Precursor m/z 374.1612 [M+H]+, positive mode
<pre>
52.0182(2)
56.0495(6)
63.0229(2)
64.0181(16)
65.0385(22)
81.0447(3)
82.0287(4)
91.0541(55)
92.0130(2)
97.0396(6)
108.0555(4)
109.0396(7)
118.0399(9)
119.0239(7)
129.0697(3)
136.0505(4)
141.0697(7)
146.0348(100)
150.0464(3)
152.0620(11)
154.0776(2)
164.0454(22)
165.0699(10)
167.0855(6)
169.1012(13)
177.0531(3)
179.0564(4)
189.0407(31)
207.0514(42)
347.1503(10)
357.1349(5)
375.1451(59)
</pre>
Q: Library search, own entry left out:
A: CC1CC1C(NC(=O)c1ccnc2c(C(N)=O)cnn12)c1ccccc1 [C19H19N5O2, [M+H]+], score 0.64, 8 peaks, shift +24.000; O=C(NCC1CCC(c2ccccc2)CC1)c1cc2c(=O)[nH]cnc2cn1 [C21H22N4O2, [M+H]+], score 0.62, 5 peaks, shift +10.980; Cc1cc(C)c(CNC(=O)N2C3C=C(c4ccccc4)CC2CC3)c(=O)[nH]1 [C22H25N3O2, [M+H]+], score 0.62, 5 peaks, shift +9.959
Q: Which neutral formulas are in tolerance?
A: C21H19N5O2 (+0.1 ppm), C15H26F3NO4S (+1.2 ppm), C10H22ClF2N9O2 (-3.7 ppm), C18H25F2NO3S (+4.3 ppm), C10H21F2N7O6 (+4.8 ppm); 38 CHNOPSFCl formulas within 5 ppm
Q: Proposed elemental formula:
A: C21H19N5O2
Q: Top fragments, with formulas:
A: 189.0407 C8H5N4O2+; 146.0348 C7H4N3O+; 91.0541 C7H7+
Q: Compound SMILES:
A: NC(=O)c1cnn2c(C(=O)N3C4C=C(c5ccccc5)CC3CC4)ccnc12
Q: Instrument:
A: Orbitrap ID-X, MSn scans merged into one pseudo-MS2
Q: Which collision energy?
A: merged NCE 20/40/45/60
